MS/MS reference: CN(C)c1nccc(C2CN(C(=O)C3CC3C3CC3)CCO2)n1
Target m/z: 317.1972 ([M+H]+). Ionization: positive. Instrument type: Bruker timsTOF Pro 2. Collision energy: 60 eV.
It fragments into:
77.0386 39 C6H5+, 79.0541 100 C6H7+, 81.0700 66 C6H9+, 122.0718 27 C6H8N3+, 124.0874 39 C6H10N3+, 136.0853 23 C7H10N3+, 138.1030 37 C7H12N3+, 166.0979 38 C8H12N3O+.
